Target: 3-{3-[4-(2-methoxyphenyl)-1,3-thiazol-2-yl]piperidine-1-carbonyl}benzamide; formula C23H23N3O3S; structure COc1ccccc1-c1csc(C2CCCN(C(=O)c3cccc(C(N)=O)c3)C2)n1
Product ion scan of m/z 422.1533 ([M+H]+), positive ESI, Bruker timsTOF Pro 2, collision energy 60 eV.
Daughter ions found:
strong (>30%): 148.040 92.050 120.045 242.064 103.018
medium (5-30%): 243.070 150.014 133.029 258.095 105.034 75.023 228.048 165.037 226.068
Ion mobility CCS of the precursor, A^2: 196.2
